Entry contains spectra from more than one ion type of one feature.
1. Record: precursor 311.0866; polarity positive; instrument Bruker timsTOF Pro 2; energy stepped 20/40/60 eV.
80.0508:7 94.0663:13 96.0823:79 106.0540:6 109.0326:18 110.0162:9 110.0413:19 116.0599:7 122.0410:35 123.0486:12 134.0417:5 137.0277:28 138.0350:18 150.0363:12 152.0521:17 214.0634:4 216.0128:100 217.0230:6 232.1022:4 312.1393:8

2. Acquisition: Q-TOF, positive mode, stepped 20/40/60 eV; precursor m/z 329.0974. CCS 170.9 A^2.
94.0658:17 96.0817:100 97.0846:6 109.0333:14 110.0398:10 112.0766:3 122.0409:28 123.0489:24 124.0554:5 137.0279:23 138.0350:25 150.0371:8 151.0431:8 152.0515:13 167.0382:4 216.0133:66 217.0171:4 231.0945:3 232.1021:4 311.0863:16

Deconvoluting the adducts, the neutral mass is 328.0899 from 311.0866 as [M+H-H2O]+, 328.0901 from 329.0974 as [M+H]+.
Formula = C14H17FN2O4S
Fragments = from the [M+H]+ precursor, 311.0863 C14H16FN2O3S+; 216.0133 C8H7FNO3S+; 138.0350 C7H5FNO+; 122.0409 C7H5FN+; 96.0817 C6H10N+
Smiles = CS(=O)(=O)Nc1ccc(F)cc1C(=O)N1CC(O)C2(CC2)C1
